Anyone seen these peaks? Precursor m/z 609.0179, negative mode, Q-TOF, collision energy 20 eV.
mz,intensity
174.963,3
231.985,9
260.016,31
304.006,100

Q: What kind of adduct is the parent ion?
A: [2M-H]-
Q: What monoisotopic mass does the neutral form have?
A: 305.0125
Q: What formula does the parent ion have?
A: C22H23Cl2N2O10S2-
Q: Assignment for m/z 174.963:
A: C6H4ClO2S-
Q: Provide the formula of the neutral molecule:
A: C11H12ClNO5S
Q: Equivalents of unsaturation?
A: 6
Q: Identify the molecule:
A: 2-chloro-4-{[2-(hydroxymethyl)azetidin-1-yl]sulfonyl}benzoic acid
Q: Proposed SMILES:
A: O=C(O)c1ccc(S(=O)(=O)N2CCC2CO)cc1Cl
